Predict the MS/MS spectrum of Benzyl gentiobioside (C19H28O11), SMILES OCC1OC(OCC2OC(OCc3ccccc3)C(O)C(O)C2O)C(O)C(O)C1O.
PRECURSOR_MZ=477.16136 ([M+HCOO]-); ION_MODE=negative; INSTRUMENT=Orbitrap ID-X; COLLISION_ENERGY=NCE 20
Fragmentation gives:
59.01373(2) 71.01372(8) 73.02937(3) 89.02427(4) 101.02438(12)
113.02445(6) 119.03503(2) 143.03484(2) 159.02979(2) 161.04536(21)
269.10165(28) 323.09641(2) 431.15308(100)
